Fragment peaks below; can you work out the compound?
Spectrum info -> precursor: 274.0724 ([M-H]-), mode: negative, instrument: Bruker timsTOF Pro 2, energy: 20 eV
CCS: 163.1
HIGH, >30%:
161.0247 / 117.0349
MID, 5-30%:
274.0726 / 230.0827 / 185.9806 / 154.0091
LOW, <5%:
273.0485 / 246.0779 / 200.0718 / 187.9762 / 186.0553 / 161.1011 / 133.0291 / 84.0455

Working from [M-H]-: M = 274.0724 + 1.0073 = 275.0797 Da.
27 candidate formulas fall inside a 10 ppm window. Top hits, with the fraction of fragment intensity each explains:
C14H13NO5 +1.1 ppm, 86%
C12H15F2NO2S +1.9 ppm, 83%
C9H16F3NO3S -2.3 ppm, 51%
C7H16ClF2N5S +5.0 ppm, 52%
C12H12F3NO3 +10.0 ppm, 77%
The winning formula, C14H13NO5, shows a +1.1 ppm deviation and RDBE 9.
The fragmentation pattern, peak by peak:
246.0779 C13H12NO4-, loss of carbon monoxide (CO)
230.0827 C13H12NO3-, loss of carbon dioxide (CO2)
200.0718 C12H10NO2-, loss of C2H2O3
117.0349 C8H5O-, loss of C6H7NO4
Possible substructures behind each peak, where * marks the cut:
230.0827 *C1COCCN1C(=O)c1coc2ccccc12
117.0349 *c1coc2ccccc12
The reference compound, O=C(O)C1COCCN1C(=O)c1coc2ccccc12, has the formula C14H13NO5.
